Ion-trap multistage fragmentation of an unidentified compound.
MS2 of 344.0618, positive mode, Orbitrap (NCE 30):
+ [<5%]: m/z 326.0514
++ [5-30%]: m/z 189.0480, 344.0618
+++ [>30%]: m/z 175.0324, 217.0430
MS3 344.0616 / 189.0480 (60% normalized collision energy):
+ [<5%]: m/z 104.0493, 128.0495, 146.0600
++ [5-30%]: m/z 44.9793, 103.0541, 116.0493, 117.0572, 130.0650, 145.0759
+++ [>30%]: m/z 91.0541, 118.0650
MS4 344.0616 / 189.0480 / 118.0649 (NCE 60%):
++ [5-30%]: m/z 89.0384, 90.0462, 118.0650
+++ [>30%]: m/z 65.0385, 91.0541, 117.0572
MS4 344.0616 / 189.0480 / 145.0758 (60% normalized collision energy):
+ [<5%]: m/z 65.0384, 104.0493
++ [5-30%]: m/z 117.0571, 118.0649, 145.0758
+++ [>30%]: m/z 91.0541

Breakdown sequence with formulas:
C17H15ClN3OS+, minus C7H6ClNO gives C10H9N2S+, minus C2HNS gives C8H8N+
C17H15ClN3OS+, minus C7H6ClNO gives C10H9N2S+, minus CS gives C9H9N2+
ADDUCT: [M+H]+
FORMULA: C17H14ClN3OS
SMILES: O=C(CSc1ncc(-c2ccccc2)[nH]1)Nc1cccc(Cl)c1
